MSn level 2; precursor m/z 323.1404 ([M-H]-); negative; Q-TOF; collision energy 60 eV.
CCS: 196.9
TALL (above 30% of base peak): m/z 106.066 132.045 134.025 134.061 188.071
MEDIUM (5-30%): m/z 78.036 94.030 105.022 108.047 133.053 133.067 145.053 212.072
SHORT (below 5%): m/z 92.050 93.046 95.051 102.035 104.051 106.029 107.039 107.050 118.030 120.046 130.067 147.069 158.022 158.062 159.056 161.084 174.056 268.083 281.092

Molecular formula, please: C19H20N2O3
Which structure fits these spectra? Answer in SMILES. c1(C2CC2)cc(C(=O)Nc2ccc3c(c2)CC(C)(C)O3)cc(=O)[nH]1
